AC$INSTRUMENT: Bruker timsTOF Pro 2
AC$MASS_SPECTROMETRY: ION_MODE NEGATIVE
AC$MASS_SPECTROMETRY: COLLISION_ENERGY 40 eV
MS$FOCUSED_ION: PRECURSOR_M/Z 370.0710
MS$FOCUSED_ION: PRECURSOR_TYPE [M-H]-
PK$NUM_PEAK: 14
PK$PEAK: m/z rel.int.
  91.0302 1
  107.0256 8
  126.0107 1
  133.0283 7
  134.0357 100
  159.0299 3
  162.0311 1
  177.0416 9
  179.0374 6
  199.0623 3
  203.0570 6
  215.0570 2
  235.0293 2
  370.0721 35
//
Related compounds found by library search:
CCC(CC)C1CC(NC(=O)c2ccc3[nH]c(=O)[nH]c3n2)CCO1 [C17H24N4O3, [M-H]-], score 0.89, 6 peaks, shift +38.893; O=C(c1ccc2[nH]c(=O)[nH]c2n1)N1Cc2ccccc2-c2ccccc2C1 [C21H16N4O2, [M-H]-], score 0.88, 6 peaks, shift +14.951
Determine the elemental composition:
C17H14ClN5O3
Determine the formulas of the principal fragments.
203.0570 C9H7N4O2-, 199.0623 C10H7N4O-, 177.0416 C7H5N4O2-, 134.0357 C6H4N3O-, 107.0256 C5H3N2O-
Propose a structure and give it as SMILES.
O=C(NC1CCN(c2cccc(Cl)c2)C1=O)c1ccc2[nH]c(=O)[nH]c2n1
Putative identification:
N-[1-(3-chlorophenyl)-2-oxopyrrolidin-3-yl]-2-oxo-1H,2H,3H-imidazo[4,5-b]pyridine-5-carboxamide
